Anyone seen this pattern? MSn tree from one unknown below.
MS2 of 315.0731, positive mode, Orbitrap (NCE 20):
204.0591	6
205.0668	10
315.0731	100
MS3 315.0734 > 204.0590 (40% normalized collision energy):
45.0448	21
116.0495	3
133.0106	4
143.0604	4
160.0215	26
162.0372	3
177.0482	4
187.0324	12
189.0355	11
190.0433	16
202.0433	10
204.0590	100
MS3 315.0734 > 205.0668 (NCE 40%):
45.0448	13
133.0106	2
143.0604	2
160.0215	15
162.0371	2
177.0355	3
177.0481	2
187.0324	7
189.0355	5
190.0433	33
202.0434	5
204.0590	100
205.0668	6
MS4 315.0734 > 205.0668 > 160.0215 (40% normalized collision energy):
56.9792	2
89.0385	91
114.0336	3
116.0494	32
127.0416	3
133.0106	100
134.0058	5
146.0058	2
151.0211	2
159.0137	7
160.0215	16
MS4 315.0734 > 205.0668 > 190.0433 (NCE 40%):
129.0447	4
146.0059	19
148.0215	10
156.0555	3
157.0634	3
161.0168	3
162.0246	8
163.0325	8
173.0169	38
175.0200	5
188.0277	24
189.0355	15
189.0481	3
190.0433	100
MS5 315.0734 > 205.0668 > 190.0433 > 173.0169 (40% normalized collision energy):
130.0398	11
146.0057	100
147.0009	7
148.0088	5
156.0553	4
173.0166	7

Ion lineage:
C15H15N4S2+ -(C5H5NS)-> C10H10N3S+
C15H15N4S2+ -(C5H4NS)-> C10H11N3S+ -(CH5N2)-> C9H6NS+
C15H15N4S2+ -(C5H4NS)-> C10H11N3S+ -(CH3)-> C9H8N3S+ -(H3N)-> C9H5N2S+
Precursor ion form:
[M+H]+
Deduce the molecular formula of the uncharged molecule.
C15H14N4S2
Enter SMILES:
C(=NNc1ncnc2sc3c(c12)CCCC3)c1cccs1
